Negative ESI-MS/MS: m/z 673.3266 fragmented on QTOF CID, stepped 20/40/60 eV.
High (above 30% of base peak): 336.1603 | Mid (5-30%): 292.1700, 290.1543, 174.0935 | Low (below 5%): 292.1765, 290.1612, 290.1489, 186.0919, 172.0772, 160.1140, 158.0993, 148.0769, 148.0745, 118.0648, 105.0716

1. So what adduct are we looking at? [2M-H]-
2. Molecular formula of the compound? C21H23NO3
3. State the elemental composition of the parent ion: C42H45N2O6-
4. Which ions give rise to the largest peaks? 336.1603 C21H22NO3-; 292.1700 C20H22NO-; 174.0935 C11H12NO-
5. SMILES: Cc1ccc(C(=O)N2CCC(c3ccccc3C(=O)O)CC2)cc1C
